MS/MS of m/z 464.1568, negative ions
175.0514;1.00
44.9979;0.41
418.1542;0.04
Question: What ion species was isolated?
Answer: [M+HCOO]-
Question: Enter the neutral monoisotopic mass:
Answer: 419.1594
Question: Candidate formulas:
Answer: C22H21N5O4 (-1.8 ppm), C15H26N5O7P (+3.8 ppm), C13H28F2N5O4PS (+4.4 ppm), C23H17N9 (-5.0 ppm); 72 CHNOPSFCl formulas within 5 ppm
Question: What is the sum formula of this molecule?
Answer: C22H21N5O4
Question: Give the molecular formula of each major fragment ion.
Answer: 175.0514 C9H7N2O2-
Question: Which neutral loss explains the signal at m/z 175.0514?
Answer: C14H15N3O4
Question: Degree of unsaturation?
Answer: 15
Question: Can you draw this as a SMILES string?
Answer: CC(C)c1nc(-c2ccc(C(=O)NCc3noc(COc4ccccc4)n3)cc2)no1
Question: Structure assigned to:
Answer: N-{[5-(PHENOXYMETHYL)-1,2,4-OXADIAZOL-3-YL]METHYL}-4-[5-(PROPAN-2-YL)-1,2,4-OXADIAZOL-3-YL]BENZAMIDE
Question: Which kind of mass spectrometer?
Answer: Orbitrap ID-X
Question: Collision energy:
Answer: 20% (normalized)
